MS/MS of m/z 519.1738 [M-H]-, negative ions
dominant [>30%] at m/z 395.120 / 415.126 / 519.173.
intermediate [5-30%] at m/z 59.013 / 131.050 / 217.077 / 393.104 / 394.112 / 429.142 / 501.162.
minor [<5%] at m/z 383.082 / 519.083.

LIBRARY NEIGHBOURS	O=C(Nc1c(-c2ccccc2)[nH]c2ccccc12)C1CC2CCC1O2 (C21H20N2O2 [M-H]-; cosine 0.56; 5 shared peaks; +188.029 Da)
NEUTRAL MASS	520.1821
CANDIDATE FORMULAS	C17H33Cl2F2N8O2P (+0.3 ppm), C26H27F3N2O6 (-2.0 ppm), C22H24ClF3N10 (-2.9 ppm), C15H32F4N4O9S (-3.0 ppm), C13H26F6N8O7 (-3.4 ppm); 219 CHNOPSFCl formulas within 5 ppm
FORMULA	C26H27F3N2O6
NAME	Tezacaftor
SMILES	c12cc(C3(C(=O)Nc4cc5cc(C(C)(C)CO)n(CC(O)CO)c5cc4F)CC3)ccc1OC(F)(F)O2
INSTRUMENT	Orbitrap ID-X, MSn scans merged into one pseudo-MS2
COLLISION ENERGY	stepped or merged NCE 20/30/40/60
